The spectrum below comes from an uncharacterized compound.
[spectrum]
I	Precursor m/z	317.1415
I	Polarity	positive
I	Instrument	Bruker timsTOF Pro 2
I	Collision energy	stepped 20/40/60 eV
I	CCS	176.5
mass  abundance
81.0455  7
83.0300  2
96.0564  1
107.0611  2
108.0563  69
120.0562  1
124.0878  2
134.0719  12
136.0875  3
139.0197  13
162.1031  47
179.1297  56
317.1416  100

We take [M+H]+, so the intact neutral weighs 317.1415 - 1.0073 = 316.1342 Da.
formula_candidates=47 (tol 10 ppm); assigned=C16H17FN4O2; error=+2.1 ppm; rdbe=10
Formulas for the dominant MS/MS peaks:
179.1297 C9H15N4+, loss of C7H3FO2
162.1031 C9H12N3+, loss of C7H6FNO2
139.0197 C7H4FO2+, loss of C9H14N4
Which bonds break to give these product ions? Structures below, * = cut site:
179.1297 *NC1CCN(c2cccnn2)CC1
162.1031 *C1CCN(c2cccnn2)CC1
139.0197 *C(=O)c1c(O)cccc1F
Spectrum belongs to 2-fluoro-6-hydroxy-N-[1-(pyridazin-3-yl)piperidin-4-yl]benzamide (C16H17FN4O2); structure given as O=C(NC1CCN(c2cccnn2)CC1)c1c(O)cccc1F.
